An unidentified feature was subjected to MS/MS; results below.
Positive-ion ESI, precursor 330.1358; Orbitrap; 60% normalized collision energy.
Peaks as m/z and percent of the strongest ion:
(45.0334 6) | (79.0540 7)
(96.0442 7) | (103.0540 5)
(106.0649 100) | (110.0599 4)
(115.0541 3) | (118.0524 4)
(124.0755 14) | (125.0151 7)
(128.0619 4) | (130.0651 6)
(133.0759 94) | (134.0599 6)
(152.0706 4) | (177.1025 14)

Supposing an [M+H]+ ion, M works out to 330.1358 - 1.0073 = 329.1285 Da.
Of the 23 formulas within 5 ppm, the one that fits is C18H20ClN3O (-2.9 ppm, RDBE 10).
Assigned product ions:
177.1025 C10H13N2O+, loss of C8H8ClN
134.0599 C8H8NO+, loss of C10H13ClN2
133.0759 C8H9N2+, loss of C10H12ClNO
130.0651 C9H8N+, loss of C9H13ClN2O
125.0151 C7H6Cl+, loss of C11H15N3O; chlorobenzyl
106.0649 C7H8N+, loss of C11H13ClN2O
103.0540 C8H7+, loss of C10H14ClN3O
96.0442 C5H6NO+, loss of C13H15ClN2
79.0540 C6H7+, loss of C12H14ClN3O
Putative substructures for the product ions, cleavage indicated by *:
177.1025 *CCN(*)C(=O)c1ncccc1CC
134.0599 *C(=O)c1ncccc1CC
125.0151 *C(*)c1cccc(Cl)c1
106.0649 *c1ncccc1CC
Match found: C18H20ClN3O / CCc1cccnc1C(=O)N1CCNCC1c1cccc(Cl)c1
